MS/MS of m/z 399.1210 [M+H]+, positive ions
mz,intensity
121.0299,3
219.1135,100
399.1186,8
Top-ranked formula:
C20H19ClN4O3
Structure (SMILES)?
C1CN(Cc2nnc(-c3cccc(Cl)c3)o2)CCN1C(=O)c1cccc(O)c1
MS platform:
Bruker timsTOF Pro 2
Collision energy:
20 eV
Collision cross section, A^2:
204.3
